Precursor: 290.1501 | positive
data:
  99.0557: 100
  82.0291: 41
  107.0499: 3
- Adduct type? [M+H]+
- Formula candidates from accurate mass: C15H19N3O3 (+0.6 ppm), C10H22F3N3OS (-2.6 ppm), C10H20ClN7O (+3.6 ppm), C10H19F4N3O2 (+5.1 ppm); 20 CHNOPSFCl formulas within 10 ppm
- Provide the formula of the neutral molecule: C15H19N3O3
- Single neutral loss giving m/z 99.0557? C11H13NO2
- Do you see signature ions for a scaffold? 107.0499 = hydroxybenzyl
- Which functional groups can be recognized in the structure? phenol; urea; benzene ring
- SMILES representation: Cc1cc(NC(=O)NC(C)CCc2ccc(O)cc2)on1
- Which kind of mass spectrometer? Bruker timsTOF Pro 2
- CE: 40 eV
- Collision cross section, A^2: 165.3
